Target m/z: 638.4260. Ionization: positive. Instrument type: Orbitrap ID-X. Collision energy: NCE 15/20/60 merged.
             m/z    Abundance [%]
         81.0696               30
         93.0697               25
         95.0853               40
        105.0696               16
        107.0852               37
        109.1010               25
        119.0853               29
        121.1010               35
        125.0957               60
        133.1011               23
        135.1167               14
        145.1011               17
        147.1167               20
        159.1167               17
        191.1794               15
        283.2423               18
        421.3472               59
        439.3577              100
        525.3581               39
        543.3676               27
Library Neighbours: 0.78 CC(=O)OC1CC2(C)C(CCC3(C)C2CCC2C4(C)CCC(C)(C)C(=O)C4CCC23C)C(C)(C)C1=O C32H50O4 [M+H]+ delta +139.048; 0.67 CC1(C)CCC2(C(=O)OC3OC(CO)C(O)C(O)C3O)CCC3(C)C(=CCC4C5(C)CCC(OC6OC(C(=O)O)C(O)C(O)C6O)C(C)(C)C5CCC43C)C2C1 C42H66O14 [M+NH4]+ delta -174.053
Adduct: [M+NH4]+
Formula: C35H56O9
Np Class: Terpenoids > Triterpenoids > Dammarane and Protostane triterpenoids
Smiles: C=C(C)C(O)CCC(C)(O)C1(O)CCC2(C)C1C(OC(C)=O)CC1C3(C)CCC(OC(=O)CC(=O)O)C(C)(C)C3CCC12C
Reported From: Betula pendula
